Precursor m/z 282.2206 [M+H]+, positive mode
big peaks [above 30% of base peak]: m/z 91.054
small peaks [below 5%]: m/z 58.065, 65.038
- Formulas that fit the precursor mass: C10H25F2N7 (-2.2 ppm), C20H27N (-3.6 ppm)
- Top-ranked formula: C20H27N
- Fragment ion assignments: 91.054 C7H7+
- Informative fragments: 91.054 = benzyl/tropylium
- How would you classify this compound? Phenylpropylamines
- Any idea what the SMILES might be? CCN(CCCc1ccccc1)CCCc1ccccc1
- What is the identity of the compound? Alverine
- Instrument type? Orbitrap ID-X
- CE: NCE 60
